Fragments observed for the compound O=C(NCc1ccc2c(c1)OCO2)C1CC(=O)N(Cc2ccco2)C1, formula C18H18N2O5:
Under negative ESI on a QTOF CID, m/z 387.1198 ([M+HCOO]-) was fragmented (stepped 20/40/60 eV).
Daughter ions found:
strong (>30%): 232.0621 341.1149
medium (5-30%): 204.0679
weak (<5%): 91.0181 121.0311 204.0287
CCS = 194.1
